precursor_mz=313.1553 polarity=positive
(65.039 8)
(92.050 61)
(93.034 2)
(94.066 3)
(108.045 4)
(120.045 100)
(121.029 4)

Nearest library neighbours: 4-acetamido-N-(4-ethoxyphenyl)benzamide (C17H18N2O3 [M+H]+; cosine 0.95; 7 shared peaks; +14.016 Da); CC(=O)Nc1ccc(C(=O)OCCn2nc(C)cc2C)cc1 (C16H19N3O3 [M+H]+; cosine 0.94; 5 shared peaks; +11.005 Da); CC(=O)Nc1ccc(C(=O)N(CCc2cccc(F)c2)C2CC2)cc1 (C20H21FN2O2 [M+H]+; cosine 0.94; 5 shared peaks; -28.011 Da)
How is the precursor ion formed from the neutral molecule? [M+H]+
Give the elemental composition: C18H20N2O3
Name: N-(4-ethoxyphenyl)-4-propanamidobenzamide
Elucidated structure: CCOc1ccc(NC(=O)c2ccc(NC(=O)CC)cc2)cc1
Instrument: Bruker timsTOF Pro 2
Collision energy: 60 eV
CCS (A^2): 183.9
